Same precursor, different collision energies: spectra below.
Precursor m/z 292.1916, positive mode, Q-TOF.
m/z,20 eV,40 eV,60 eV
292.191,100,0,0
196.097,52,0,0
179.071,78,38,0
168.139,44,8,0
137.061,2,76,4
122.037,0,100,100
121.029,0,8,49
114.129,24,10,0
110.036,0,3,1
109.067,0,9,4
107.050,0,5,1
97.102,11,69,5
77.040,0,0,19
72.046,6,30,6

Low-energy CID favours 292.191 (C17H26NO3+), whereas high-energy CID favours 122.037 (C7H6O2+).
The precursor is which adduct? [M+H]+
Peak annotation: 196.097 C10H14NO3+, 179.071 C10H11O3+, 168.139 C10H18NO+, 137.061 C8H9O2+, 122.037 C7H6O2+, 121.029 C7H5O2+, 114.129 C7H16N+, 97.102 C7H13+
Formula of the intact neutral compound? C17H25NO3
Any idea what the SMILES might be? COc1ccccc1OCCC(=O)NC1CCCCC1C
